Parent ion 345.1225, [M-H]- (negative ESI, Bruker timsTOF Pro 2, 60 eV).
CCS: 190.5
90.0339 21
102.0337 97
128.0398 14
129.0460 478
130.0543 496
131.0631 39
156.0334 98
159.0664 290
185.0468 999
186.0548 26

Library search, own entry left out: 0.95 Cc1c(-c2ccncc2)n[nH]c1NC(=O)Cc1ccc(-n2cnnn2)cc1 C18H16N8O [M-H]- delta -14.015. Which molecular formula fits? C17H14N8O. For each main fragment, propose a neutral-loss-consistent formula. 185.0468 C9H5N4O-, 129.0460 C8H5N2-, 102.0337 C7H4N-. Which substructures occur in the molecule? amide, benzene ring, pyridine, pyrazole. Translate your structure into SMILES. O=C(Cc1ccc(-n2cnnn2)cc1)Nc1cc(-c2ccncc2)n[nH]1.
